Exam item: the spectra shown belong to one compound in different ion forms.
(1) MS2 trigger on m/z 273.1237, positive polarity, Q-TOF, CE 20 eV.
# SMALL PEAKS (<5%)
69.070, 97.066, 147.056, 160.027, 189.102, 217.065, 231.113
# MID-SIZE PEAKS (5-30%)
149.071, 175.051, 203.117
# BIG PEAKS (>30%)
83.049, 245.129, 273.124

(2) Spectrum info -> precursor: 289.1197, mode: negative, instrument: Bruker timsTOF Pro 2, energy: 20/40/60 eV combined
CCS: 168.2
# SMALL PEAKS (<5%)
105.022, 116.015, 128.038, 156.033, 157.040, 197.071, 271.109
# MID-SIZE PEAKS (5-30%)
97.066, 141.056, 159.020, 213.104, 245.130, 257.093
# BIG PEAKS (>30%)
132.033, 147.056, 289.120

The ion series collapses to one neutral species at 290.1270 from 273.1237 as [M+H-H2O]+; 290.1270 from 289.1197 as [M-H]-.
- Give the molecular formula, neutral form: C15H18N2O4
- Which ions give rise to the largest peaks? from the [M-H]- precursor, 213.104 C13H13N2O-, 159.020 C8H3N2O2-, 147.056 C8H7N2O-, 141.056 C7H9O3-, 132.033 C7H4N2O-
- Translate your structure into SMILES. COc1ccc(C#N)cc1NC(=O)CC(C)(C)CC(=O)O
- What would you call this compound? 4-[(5-cyano-2-methoxyphenyl)carbamoyl]-3,3-dimethylbutanoic acid
